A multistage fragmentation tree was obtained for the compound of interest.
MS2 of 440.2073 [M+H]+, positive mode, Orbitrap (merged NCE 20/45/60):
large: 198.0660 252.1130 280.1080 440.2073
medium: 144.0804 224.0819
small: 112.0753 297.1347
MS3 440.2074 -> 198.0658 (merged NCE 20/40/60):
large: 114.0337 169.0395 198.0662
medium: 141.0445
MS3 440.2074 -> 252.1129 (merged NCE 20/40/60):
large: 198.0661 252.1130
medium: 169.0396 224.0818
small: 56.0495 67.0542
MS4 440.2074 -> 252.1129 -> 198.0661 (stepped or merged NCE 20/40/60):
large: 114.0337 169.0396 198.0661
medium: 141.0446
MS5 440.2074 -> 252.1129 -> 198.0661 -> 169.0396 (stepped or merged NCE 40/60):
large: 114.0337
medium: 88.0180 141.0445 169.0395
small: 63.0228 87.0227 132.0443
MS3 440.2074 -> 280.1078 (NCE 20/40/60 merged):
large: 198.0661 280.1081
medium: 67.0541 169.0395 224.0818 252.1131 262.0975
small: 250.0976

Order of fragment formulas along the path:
C26H26N5O2+ -(C15H18N2O)-> C11H8N3O+
C26H26N5O2+ -(C11H12N2O)-> C15H14N3O+ -(C4H6)-> C11H8N3O+ -(CH3N)-> C10H5N2O+
C26H26N5O2+ -(C10H12N2)-> C16H14N3O2+
Provide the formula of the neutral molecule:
C26H25N5O2
Structure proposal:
c12ccccc1c(CCNC(=O)C1CCN(c3ncnc4c3oc3ccccc34)CC1)c[nH]2
